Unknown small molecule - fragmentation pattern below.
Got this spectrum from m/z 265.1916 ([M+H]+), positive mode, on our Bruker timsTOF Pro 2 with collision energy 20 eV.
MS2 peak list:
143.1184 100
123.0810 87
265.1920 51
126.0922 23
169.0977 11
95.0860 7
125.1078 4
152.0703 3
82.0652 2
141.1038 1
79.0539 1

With [M+H]+ as the ion type, we get M = 265.1916 - 1.0073 = 264.1843.
Within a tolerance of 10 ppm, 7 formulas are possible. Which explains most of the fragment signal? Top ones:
C8H24N8S -0.5 ppm, 5%
C15H24N2O2 +2.1 ppm, 98%
C12H25FN2O3 -2.3 ppm, 42%
C10H25ClN6 +5.3 ppm, 1%
C8H21FN8O +7.9 ppm, 57%
Formula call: C15H24N2O2 | +2.1 ppm | RDBE 5
Product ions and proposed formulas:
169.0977 C8H13N2O2+, loss of C7H12
143.1184 C7H15N2O+, loss of C8H10O
126.0922 C7H12NO+, loss of C8H13NO
125.1078 C7H13N2+, loss of C8H12O2
123.0810 C8H11O+, loss of C7H14N2O
95.0860 C7H11+, loss of C8H14N2O2
Final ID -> NC(=O)CC1CCN(C(=O)C=C2CCCCC2)CC1 | C15H24N2O2
